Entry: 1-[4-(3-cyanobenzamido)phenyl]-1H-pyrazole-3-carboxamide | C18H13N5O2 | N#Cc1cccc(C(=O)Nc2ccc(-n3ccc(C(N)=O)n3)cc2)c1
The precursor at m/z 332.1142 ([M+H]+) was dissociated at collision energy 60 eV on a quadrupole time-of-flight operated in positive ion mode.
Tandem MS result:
74.015 2 C6H2+
75.023 6 C6H3+
76.018 2
102.034 100 C7H4N+
114.034 4 C8H4N+
130.029 50 C8H4NO+
130.041 12
141.045 4 C9H5N2+
156.057 2 C9H6N3+
Ion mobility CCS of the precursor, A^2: 182.9
